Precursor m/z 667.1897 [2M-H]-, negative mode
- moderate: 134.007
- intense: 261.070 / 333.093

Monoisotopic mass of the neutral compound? 334.0987. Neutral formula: C16H18N2O4S. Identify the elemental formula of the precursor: C32H35N4O8S2-. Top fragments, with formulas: 261.070 C13H13N2O2S-; 134.007 C7H4NS-. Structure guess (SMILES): N(CCC(=O)O)(C(=O)c1cccc2scnc12)C1CCOCC1. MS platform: Bruker timsTOF Pro 2. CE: 40 eV. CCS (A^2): 248.6.
